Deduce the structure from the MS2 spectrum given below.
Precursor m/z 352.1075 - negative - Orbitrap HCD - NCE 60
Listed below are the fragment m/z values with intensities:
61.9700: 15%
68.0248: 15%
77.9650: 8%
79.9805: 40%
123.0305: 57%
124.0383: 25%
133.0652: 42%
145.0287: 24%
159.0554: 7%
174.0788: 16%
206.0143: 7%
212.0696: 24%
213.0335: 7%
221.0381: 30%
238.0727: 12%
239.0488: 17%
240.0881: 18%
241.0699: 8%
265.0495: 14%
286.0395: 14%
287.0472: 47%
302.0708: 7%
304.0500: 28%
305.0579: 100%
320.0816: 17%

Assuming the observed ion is [M-H]-, M is 352.1075 + 1.0073 = 353.1148 Da.
Got 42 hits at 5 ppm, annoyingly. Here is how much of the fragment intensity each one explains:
C9H20ClN9O2S -0.4 ppm, 85%
C13H22F2N3O2PS +2.6 ppm, 74%
C14H19N5O4S -2.8 ppm, 92%
C12H18F3N5O2S +4.1 ppm, 73%
We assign C14H19N5O4S, which fits the MS/MS peaks best (-2.8 ppm; RDBE = 8).
Explaining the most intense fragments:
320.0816 C13H14N5O3S-, loss of methanol (CH4O)
305.0579 C14H13N2O4S-, loss of H5N3
304.0500 C12H10N5O3S-, loss of C2H8O
133.0652 C9H9O-, loss of C5H9N5O3S
124.0383 C4H4N4O-, loss of C10H14NO3S
123.0305 C4H3N4O-, loss of C10H15NO3S
79.9805 H2NO2S-, loss of C14H16N4O2
Pieces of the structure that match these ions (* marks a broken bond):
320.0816 *c1cc(C(C)C)c(Oc2cnc(N)nc2N)cc1S(N)(=O)=O
124.0383 *Oc1cnc(N)nc1N
123.0305 *Oc1cnc(N)nc1N
79.9805 *S(N)(=O)=O
Thus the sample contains Gefapixant (C14H19N5O4S), drawn as COc1cc(C(C)C)c(Oc2cnc(N)nc2N)cc1S(N)(=O)=O.
